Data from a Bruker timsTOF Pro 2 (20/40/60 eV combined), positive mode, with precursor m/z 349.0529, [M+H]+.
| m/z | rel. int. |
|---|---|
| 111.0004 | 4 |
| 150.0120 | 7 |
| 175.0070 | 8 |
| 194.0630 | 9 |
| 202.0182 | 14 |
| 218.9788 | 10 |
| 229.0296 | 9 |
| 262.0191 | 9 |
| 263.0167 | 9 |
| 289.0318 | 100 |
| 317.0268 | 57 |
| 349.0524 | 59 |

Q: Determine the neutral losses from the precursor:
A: CH4O (methanol) to 317.0268
Q: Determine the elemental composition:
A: C15H13ClN4O2S
Q: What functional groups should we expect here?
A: ester; methoxy; thioether; benzene ring; pyrazole; pyrimidine; aryl chloride
Q: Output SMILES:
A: COC(=O)C(C)Sc1ncnc2c1cnn2-c1ccc(Cl)cc1
Q: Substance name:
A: methyl 2-{[1-(4-chlorophenyl)-1H-pyrazolo[3,4-d]pyrimidin-4-yl]sulfanyl}propanoate
